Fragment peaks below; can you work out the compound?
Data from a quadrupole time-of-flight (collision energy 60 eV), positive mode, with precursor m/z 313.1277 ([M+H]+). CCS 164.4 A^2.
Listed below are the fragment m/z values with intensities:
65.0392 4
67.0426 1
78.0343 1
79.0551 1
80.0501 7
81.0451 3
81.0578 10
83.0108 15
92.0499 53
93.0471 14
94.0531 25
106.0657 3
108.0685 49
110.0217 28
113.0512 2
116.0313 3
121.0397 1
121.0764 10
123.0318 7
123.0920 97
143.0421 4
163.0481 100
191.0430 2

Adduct [M+H]+ -> M = 313.1277 - 1.0073 = 312.1204 Da
Of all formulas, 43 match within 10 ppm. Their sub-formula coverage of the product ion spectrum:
C9H13FN10O2 -0.9 ppm, 100%
C11H16F4N4O2 -1.7 ppm, 100%
C14H15F3N4O +2.0 ppm, 100%
C10H17N8O2P -2.5 ppm, 100%
Fragment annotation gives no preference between C14H15F3N4O and C9H13FN10O2; C14H15F3N4O is the formula (+2.0 ppm, RDBE 8).
So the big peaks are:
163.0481 C6H6F3N2+, loss of C8H10N2O
143.0421 C6H5F2N2+, loss of C8H11FN2O
123.0920 C7H11N2+, loss of C7H5F3N2O
121.0764 C7H9N2+, loss of C7H7F3N2O
108.0685 C6H8N2+, loss of C8H8F3N2O
106.0657 C7H8N+, loss of C7H8F3N3O
92.0499 C6H6N+, loss of C8H10F3N3O
83.0108 C2H2F3+, loss of C12H14N4O
81.0451 C4H5N2+, loss of C10H11F3N2O
Structural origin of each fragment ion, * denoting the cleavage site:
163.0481 *Cc1ccn(CC(F)(F)F)n1
123.0920 *N(C)c1cccc(C)n1
121.0764 *N(C)c1cccc(C)n1
92.0499 *c1cccc(C)n1
Correct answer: Cc1cccc(N(C)C(=O)Cc2ccn(CC(F)(F)F)n2)n1 with formula C14H15F3N4O
Isomeric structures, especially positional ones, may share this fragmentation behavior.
